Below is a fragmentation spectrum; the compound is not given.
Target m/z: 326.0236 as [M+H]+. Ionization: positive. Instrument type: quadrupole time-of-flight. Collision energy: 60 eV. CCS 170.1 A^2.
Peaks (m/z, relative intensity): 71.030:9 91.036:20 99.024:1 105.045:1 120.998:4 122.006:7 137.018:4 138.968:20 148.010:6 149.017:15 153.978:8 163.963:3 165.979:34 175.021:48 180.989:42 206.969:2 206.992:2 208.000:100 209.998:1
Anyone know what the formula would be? C13H9F2N3OS2. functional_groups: amide, benzene ring, thiazole. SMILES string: O=C(Nc1nc2ccc3scnc3c2s1)C1CC(F)(F)C1.
